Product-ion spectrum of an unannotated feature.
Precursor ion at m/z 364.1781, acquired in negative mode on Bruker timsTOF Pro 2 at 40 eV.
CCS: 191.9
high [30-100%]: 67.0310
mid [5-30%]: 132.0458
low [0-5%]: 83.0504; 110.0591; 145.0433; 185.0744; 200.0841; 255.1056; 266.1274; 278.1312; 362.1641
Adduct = [M-H]-
Formula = C20H23N5O2
Smiles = O=C(NC1CC(Cn2cccn2)CC1O)c1ccccc1Cn1cccn1
